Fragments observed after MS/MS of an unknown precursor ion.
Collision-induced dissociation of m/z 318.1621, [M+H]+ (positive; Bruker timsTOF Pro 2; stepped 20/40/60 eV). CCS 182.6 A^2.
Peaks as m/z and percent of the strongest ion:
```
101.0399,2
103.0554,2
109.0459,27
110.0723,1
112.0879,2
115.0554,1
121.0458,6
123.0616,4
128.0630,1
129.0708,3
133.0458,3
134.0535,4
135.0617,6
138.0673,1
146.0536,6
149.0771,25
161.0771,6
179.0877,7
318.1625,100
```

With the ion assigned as [M+H]+, the free molecule has mass 318.1621 - 1.0073 = 317.1548.
Taking C17H20FN3O2 from the 31 candidates at 10 ppm (+2.7 ppm error, RDBE 9).
Taking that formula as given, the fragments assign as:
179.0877 C11H12FO+, loss of C6H9N3O
161.0771 C11H10F+, loss of C6H11N3O2
149.0771 C10H10F+, loss of C7H11N3O2
121.0458 C8H6F+, loss of C9H15N3O2
109.0459 C7H6F+, loss of C10H15N3O2; fluorobenzyl
Parts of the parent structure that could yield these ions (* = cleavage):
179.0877 *C1(c2cccc(F)c2)CCOCC1
Formula C17H20FN3O2 - structure O=C(Nc1cnn(CC)c1)C1(c2cccc(F)c2)CCOCC1.
